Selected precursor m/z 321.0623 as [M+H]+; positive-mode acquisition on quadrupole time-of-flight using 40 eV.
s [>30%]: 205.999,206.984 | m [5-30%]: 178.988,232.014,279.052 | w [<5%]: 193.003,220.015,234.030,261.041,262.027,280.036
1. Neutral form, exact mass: 320.0539
2. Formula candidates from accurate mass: C14H16ClF2O2P (+1.8 ppm), C13H12ClF3N2O2 (+3.4 ppm), C18H15Cl2F (+4.8 ppm); 87 CHNOPSFCl formulas within 10 ppm
3. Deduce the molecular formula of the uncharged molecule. C13H12ClF3N2O2
4. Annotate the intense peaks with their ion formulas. 279.052 C11H11ClF3N2O+, 232.014 C10H6ClF3N+, 206.984 C8H3ClF3O+, 205.999 C8H4ClF3N+, 178.988 C7H3ClF3+
5. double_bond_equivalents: 7
6. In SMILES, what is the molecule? CC(=O)N1CC(NC(=O)c2cc(Cl)cc(C(F)(F)F)c2)C1
